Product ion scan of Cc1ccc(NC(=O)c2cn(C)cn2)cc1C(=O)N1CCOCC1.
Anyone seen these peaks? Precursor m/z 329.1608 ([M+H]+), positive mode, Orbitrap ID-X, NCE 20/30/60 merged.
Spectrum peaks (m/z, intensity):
intense:
127.0500; 242.0926 [C13H12N3O2+]
moderate:
109.0397 [C5H5N2O+]
faint:
81.0445 [C4H5N2+]; 145.0758 [C9H9N2+]; 185.0710 [C11H9N2O+]; 214.0976 [C12H12N3O+]; 329.1615 [C17H21N4O3+]
